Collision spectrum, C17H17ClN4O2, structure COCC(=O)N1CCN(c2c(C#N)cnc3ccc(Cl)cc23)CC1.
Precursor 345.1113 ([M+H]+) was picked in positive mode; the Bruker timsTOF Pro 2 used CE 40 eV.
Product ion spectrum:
mz_values <- c(82.0650, 142.0870, 162.0121, 189.0221, 194.0724, 202.0320, 203.0371, 204.0341, 207.0777, 216.0331, 230.0488, 285.0928)
intensity_values <- c(0.05, 0.69, 0.06, 0.08, 0.05, 0.13, 0.33, 0.08, 0.08, 0.35, 1.00, 0.06)
ion <- c("C5H8N+", "C7H12NO2+", "C9H5ClN+", "C10H6ClN2+", NA, NA, "C11H8ClN2+", "C10H7ClN3+", NA, "C11H7ClN3+", "C12H9ClN3+", "C15H14ClN4+")
Collision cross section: 182.0
